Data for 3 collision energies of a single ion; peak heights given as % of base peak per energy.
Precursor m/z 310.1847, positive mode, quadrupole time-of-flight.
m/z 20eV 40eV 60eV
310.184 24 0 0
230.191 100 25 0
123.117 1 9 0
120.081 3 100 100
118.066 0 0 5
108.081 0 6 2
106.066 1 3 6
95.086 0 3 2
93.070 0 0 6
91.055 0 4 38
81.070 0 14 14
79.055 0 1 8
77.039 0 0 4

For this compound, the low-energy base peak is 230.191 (C16H24N+) and the high-energy base peak is 120.081 (C8H10N+).
Q: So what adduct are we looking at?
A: [M+H]+
Q: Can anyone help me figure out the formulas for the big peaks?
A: 230.191 C16H24N+, 120.081 C8H10N+, 91.055 C7H7+, 81.070 C6H9+
Q: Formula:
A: C17H27NO2S
Q: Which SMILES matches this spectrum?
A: CC1(C)CCCC(CNc2ccccc2CS(C)(=O)=O)C1
